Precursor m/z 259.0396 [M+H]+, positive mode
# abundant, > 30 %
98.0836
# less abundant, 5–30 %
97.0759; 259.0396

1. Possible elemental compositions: C11H12Cl2N2O (-1.3 ppm), C8H15ClO5S (-2.1 ppm), C9H7F5O3 (+3.1 ppm), C15H8F2S (+3.3 ppm); 20 CHNOPSFCl formulas within 5 ppm
2. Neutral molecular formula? C11H12Cl2N2O
3. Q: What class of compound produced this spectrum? Benzenoids > Benzene and substituted derivatives > Halobenzenes
4. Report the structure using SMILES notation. C(C)(Oc1c(Cl)cccc1Cl)C1=NCCN1
5. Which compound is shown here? Lofexidine
6. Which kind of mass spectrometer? Orbitrap ID-X
7. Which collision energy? NCE 20%
